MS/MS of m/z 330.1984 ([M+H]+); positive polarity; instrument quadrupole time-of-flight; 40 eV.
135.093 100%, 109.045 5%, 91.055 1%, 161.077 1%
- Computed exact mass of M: 329.1903
- Deduce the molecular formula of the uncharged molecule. C19H24FN3O
- Assign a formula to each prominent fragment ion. 109.045 C7H6F+
- Write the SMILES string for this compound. CC(CC(=O)NCc1cc2n(n1)CCCC2)Cc1cccc(F)c1
- Compound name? 4-(3-fluorophenyl)-3-methyl-N-({4H,5H,6H,7H-pyrazolo[1,5-a]pyridin-2-yl}methyl)butanamide
